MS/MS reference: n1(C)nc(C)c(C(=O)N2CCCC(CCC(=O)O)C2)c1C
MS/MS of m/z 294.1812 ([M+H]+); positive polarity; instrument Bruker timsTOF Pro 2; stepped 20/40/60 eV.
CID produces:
tall, > 30 %: 137.071, 294.182
medium, 5–30 %: 95.086, 96.082, 138.092, 140.108
short, ≤ 5 %: 79.055, 81.071, 123.081, 166.087
